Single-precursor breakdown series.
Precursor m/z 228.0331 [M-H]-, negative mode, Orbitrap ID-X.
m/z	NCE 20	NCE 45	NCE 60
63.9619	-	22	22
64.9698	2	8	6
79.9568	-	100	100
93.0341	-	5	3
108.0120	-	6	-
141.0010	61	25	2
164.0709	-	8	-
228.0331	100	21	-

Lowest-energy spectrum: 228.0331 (C9H10NO4S-) on top. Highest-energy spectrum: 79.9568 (O3S-) on top.
{"formula": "C9H11NO4S", "smiles": "CN(C)S(=O)(=O)c1ccccc1C(=O)O", "name": "2-(dimethylsulfamoyl)benzoic acid"}
